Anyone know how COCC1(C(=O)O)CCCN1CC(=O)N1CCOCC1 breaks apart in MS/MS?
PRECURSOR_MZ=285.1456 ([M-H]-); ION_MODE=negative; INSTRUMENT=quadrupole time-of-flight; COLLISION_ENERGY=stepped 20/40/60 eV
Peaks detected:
92.052	4	C6H6N-
122.061	8	C7H8NO-
140.072	80	C7H10NO2-
154.086	6	C8H12NO2-
166.052	2	C8H8NO3-
170.083	28	C8H12NO3-
198.078	6	C9H12NO4-
209.130	54	C11H17N2O2-
285.145	100	C13H21N2O5-
Collision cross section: 177.4
